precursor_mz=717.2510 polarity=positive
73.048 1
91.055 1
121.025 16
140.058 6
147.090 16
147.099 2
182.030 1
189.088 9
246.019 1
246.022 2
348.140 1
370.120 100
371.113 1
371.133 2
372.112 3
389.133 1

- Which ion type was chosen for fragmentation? [2M+Na]+
- Best-fit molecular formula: C17H21N3O3S
- Can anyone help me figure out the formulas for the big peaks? 370.120 C17H21N3NaO3S+, 147.090 C7H12N2Na+
- What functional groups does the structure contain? sulfonamide, benzene ring
- Resolved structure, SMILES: C1CCc2cc(S(=O)(=O)Nc3nnc(CC4CCCC4)o3)ccc21
- Instrument: Bruker timsTOF Pro 2
- Energy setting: 60 eV
- CCS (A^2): 276.7
